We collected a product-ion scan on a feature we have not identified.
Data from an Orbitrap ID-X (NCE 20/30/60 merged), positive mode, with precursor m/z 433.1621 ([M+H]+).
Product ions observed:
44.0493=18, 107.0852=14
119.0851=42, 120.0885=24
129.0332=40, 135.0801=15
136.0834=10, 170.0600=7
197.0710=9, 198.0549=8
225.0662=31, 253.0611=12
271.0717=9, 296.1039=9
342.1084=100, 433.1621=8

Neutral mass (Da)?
432.1546
What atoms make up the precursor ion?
C22H21N6O4+
Label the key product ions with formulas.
225.0662 C13H9N2O2+, 129.0332 C9H5O+, 44.0493 C2H6N+
Annotation, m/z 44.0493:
C2H6N+
Precursor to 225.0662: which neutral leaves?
C9H12N4O2
Based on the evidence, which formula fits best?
C22H20N6O4
How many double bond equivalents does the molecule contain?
16
State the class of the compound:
Organic oxygen compounds > Organooxygen compounds > Ethers
Substructures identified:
amide, benzene ring, furan, pyrimidine
Propose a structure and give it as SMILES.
Cc1cnc(NC(=O)c2cc(Oc3cnc(C(=O)N(C)C)nc3)c3cc(C)oc3c2)cn1
